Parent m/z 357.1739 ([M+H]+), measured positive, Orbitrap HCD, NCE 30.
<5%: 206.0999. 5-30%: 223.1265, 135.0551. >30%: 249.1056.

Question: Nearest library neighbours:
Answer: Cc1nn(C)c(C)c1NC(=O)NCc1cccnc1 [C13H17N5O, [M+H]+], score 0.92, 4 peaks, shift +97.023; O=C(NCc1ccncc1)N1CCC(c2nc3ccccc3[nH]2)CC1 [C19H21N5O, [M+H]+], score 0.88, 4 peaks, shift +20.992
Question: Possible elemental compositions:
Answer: C19H24N4OS (-1.3 ppm), C14H24F4N4S (+2.4 ppm), C20H25N2O2P (+3.5 ppm); 29 CHNOPSFCl formulas within 5 ppm
Question: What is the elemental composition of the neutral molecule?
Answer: C19H24N4OS
Question: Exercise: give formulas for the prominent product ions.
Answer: 249.1056 C13H17N2OS+, 223.1265 C12H19N2S+, 135.0551 C7H7N2O+
Question: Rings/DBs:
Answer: 10
Question: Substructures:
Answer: urea, pyridine, piperidine, thiazole
Question: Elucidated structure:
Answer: O=C(NCc1ccncc1)N1CCC(c2nc3c(s2)CCCC3)CC1
